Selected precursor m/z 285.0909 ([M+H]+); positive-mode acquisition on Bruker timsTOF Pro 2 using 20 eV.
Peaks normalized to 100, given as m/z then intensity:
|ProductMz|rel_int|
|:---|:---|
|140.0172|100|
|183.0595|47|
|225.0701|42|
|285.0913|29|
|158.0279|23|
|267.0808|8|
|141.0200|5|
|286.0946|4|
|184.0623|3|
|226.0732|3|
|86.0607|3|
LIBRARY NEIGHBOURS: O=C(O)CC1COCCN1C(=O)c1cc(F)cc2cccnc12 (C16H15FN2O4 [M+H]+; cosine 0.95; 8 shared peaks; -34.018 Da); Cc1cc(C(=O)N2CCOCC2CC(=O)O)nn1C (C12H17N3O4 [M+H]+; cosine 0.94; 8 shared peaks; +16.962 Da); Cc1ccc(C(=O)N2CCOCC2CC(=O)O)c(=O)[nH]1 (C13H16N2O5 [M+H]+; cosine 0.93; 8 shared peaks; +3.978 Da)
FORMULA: C12H16N2O4S
PRECURSOR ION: C12H17N2O4S+
FRAGMENTS: 267.0808 C12H15N2O3S+, 225.0701 C10H13N2O2S+, 183.0595 C8H11N2OS+, 140.0172 C6H6NOS+
SMILES: Cc1nc(C(=O)N2CCOCC2CC(=O)O)c(C)s1
NAME: 2-[4-(2,5-dimethyl-1,3-thiazole-4-carbonyl)morpholin-3-yl]acetic acid
